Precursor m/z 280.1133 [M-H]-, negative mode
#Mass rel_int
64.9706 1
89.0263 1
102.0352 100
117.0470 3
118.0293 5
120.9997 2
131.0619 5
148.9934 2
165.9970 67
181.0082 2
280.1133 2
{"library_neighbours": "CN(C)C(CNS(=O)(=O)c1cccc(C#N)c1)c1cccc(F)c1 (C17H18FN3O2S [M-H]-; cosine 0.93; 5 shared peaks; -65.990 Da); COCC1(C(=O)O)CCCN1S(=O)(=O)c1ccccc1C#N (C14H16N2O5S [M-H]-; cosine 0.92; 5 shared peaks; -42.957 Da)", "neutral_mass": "281.1198", "candidate_formulas": "C13H19N3O2S (+2.8 ppm), C10H18ClF2N5 (-4.6 ppm), C9H19N3O7 (-6.1 ppm), C15H17F2NO2 (-7.7 ppm), C10H23N3O2S2 (-9.2 ppm); 20 CHNOPSFCl formulas within 10 ppm", "formula": "C13H19N3O2S", "rdbe": "6", "groups": "primary amine, nitrile, sulfonamide, benzene ring", "smiles": "CCC(N)(CC)CNS(=O)(=O)c1cccc(C#N)c1", "instrument": "Bruker timsTOF Pro 2", "collision_energy": "40 eV", "ccs": "166.4"}
